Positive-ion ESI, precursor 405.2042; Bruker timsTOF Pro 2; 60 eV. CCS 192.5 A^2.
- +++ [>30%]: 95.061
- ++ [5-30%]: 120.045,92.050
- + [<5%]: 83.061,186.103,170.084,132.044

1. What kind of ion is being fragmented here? [M+H]+
2. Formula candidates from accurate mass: C21H28F4O3 (-1.3 ppm), C22H24N6O2 (+2.1 ppm), C17H25ClN10 (+4.2 ppm), C23H33O2PS (+7.5 ppm); 108 CHNOPSFCl formulas within 10 ppm
3. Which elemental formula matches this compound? C22H24N6O2
4. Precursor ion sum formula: C22H25N6O2+
5. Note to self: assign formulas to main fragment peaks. 120.045 C7H6NO+; 95.061 C5H7N2+; 92.050 C6H6N+
6. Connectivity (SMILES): Cc1ccc(NC(=O)c2ccc(NCc3nccn3C)cc2)cc1N1CCNC1=O
